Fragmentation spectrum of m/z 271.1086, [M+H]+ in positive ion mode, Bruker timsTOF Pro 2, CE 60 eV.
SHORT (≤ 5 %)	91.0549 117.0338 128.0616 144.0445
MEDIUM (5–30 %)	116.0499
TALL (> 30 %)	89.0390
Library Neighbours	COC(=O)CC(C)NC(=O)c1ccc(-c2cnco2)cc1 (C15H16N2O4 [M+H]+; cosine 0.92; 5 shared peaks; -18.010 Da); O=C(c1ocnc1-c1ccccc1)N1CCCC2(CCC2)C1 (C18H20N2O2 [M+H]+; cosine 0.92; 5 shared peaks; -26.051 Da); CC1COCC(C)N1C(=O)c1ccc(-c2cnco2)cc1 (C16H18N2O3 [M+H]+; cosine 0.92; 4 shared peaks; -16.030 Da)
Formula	C15H14N2O3
Precursor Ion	C15H15N2O3+
Rdbe	10
Smiles	c1(-c2ncoc2C(=O)N2C3COCC2C3)ccccc1
